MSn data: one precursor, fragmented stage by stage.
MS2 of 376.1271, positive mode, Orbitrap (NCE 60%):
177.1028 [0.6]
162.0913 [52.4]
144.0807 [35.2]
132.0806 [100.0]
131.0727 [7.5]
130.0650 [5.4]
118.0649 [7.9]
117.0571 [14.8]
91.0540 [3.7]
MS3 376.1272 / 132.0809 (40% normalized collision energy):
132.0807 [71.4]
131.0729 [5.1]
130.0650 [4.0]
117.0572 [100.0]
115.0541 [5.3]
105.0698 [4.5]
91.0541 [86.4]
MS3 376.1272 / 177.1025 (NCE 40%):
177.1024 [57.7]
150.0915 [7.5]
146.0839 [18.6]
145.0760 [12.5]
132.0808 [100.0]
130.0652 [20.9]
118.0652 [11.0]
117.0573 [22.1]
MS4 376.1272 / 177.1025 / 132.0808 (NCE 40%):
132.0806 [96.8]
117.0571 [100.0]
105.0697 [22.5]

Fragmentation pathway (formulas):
C19H17F3N3O2+, minus C10H7F3N2O2 gives C9H10N+
{"adduct": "[M+H]+", "formula": "C19H16F3N3O2", "smiles": "OCC1CN(Cc2nc(-c3cccc(C(F)(F)F)c3)no2)c2ccccc21"}
